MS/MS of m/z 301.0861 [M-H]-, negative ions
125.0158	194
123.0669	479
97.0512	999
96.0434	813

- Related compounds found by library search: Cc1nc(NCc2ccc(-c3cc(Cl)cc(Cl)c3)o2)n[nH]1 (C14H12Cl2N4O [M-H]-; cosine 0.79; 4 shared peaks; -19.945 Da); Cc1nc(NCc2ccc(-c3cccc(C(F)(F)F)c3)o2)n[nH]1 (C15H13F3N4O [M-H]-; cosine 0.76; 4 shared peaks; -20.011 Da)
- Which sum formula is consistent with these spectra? C15H15ClN4O
- Identify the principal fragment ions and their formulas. 125.0158 C7H6Cl-
- Candidate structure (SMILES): Cc1nc(NCc2ccc(-c3cccc(Cl)c3C)o2)n[nH]1
- Instrument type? Orbitrap ID-X
- Which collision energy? NCE 60
